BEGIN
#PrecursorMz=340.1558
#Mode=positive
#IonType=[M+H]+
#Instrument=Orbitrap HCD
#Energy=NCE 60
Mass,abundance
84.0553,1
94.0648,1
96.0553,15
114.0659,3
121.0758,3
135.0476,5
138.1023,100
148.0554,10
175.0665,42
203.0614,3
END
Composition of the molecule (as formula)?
C18H18FN5O
functional_groups:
amide, benzene ring, pyrazole, aryl fluoride
Putative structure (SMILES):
O=C(Cc1ccn(-c2ccc(F)cc2)n1)Nc1cc2n(n1)CCCC2
